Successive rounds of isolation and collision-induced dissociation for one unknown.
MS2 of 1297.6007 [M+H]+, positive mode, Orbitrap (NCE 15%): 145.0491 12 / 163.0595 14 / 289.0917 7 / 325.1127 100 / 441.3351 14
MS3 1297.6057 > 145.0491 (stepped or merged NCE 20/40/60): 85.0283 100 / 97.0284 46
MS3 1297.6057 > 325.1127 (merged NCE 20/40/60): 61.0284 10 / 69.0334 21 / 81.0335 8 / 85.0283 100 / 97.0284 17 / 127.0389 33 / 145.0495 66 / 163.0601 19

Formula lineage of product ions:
C60H97O30+ -(C54H88O26)-> C6H9O4+
C60H97O30+ -(C48H76O20)-> C12H21O10+
What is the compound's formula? C60H96O30. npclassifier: Terpenoids; Triterpenoids; Oleanane triterpenoids. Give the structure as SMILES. CC1(C)CCC2(C(=O)OC3OC(COC4OC(CO)C(O)C(O)C4OC4OC(CO)C(O)C(O)C4O)C(O)C(OC4OC(CO)C(O)C(O)C4O)C3O)CCC3(C)C(=CCC4C5(C)CCC(O)C(C)(C(=O)OC6OC(CO)C(O)C(O)C6O)C5CCC43C)C2C1. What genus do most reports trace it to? Gypsophila.
